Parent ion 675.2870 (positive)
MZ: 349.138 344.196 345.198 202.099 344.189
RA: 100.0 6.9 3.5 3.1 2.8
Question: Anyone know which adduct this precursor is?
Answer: [2M+Na]+
Question: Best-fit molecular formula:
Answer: C16H18N6O2
Question: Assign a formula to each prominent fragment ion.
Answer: 202.099 C11H12N3O+
Question: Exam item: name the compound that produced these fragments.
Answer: 1-methyl-N-{2-methyl-1-[3-(pyridin-3-yl)-1,2,4-oxadiazol-5-yl]propyl}-1H-imidazole-4-carboxamide
Question: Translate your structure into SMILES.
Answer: c1ncccc1-c1noc(C(NC(=O)c2cn(C)cn2)C(C)C)n1
Question: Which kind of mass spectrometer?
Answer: Bruker timsTOF Pro 2
Question: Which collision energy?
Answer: 40 eV
Question: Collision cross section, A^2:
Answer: 236.4
